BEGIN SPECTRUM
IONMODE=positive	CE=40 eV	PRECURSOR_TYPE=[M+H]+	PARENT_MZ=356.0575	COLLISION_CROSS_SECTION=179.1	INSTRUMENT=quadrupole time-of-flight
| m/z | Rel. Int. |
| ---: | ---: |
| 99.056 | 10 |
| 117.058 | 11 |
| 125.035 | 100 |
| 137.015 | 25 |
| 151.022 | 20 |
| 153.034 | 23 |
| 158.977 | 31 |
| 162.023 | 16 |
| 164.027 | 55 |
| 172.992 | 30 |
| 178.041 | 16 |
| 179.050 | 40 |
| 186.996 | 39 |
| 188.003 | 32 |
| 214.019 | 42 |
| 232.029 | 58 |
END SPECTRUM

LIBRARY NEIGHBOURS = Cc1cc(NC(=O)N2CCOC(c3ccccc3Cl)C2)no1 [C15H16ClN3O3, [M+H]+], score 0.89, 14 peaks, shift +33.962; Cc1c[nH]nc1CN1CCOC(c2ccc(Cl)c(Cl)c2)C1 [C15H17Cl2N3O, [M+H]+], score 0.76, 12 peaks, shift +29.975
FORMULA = C15H15Cl2N3O3
FRAGMENTS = 232.029 C10H12Cl2NO+, 164.027 C9H7ClN+, 125.035 C5H5N2O2+
SMILES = Cc1cc(NC(=O)N2CCOC(c3ccc(Cl)c(Cl)c3)C2)no1
